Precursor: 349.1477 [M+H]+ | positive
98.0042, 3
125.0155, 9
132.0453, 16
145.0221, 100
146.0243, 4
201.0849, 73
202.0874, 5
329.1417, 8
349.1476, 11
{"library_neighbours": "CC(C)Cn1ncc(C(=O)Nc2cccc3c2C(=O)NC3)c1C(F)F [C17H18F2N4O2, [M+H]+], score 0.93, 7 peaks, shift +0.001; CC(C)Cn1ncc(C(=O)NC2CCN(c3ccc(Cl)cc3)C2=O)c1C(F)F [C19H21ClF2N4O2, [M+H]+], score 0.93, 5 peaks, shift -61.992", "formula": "C17H18F2N4O2", "precursor_ion": "C17H19F2N4O2+", "fragments": "329.1417 C17H18FN4O2+; 201.0849 C9H11F2N2O+; 145.0221 C5H3F2N2O+", "rdbe": "10", "groups": "amide; benzene ring; pyrazole", "smiles": "CC(C)Cn1ncc(C(=O)NCc2nc3ccccc3o2)c1C(F)F", "name": "N-[(1,3-benzoxazol-2-yl)methyl]-5-(difluoromethyl)-1-(2-methylpropyl)-1H-pyrazole-4-carboxamide", "instrument": "Bruker timsTOF Pro 2", "collision_energy": "stepped 20/40/60 eV", "ccs": "182.8"}
